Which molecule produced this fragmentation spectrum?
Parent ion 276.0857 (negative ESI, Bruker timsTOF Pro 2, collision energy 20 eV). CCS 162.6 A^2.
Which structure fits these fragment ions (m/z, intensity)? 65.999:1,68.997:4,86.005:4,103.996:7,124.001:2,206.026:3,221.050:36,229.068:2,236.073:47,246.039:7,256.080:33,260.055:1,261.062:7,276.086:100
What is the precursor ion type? [M-H]-
Uncharged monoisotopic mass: 277.0926
Annotated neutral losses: CH3 (a methyl radical) to 261.062; FH (hydrogen fluoride) to 256.080
What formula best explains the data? C12H14F3NO3
Structural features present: amide; methoxy; benzene ring; trifluoromethyl
Write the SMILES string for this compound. COc1cc(C(=O)NCC(F)(F)F)cc(OC)c1C
